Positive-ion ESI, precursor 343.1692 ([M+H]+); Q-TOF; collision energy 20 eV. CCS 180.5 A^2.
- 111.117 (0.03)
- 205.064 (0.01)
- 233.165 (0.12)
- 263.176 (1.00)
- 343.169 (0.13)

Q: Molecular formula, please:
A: C16H26N2O4S
Q: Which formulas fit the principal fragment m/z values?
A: 263.176 C15H23N2O2+; 233.165 C14H21N2O+; 111.117 C8H15+
Q: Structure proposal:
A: CC1(C)CCC(c2nc(C3(S(C)(=O)=O)CCOCC3)no2)CC1
